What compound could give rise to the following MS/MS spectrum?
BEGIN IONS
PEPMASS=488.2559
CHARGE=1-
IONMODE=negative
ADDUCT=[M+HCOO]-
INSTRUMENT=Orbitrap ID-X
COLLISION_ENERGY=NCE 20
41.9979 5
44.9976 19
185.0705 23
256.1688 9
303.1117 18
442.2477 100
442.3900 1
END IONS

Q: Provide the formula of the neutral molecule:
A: C28H33N3O2
Q: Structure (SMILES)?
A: CCCCN1C(=O)c2ccccc2C(C(=O)NCCc2c[nH]c3ccccc23)C12CCCC2
Q: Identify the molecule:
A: EiM08-30567
